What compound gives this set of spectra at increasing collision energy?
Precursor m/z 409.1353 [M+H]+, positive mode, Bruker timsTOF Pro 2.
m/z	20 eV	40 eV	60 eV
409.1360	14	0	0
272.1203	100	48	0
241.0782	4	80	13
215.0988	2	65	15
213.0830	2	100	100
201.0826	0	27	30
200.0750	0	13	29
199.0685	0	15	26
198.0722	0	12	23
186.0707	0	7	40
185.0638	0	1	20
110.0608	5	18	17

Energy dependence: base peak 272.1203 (C15H15FN3O+) at low CE -> 213.0830 (C13H10FN2+) at high CE.
MS2 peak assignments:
272.1203 C15H15FN3O+; 241.0782 C14H10FN2O+; 215.0988 C13H12FN2+; 213.0830 C13H10FN2+; 201.0826 C12H10FN2+; 198.0722 C13H9FN+
Composition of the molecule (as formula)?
C18H21FN4O4S
Elucidated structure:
CN1C(=O)CC(CNC(=O)CS(C)(=O)=O)C1c1cnn(-c2ccc(F)cc2)c1
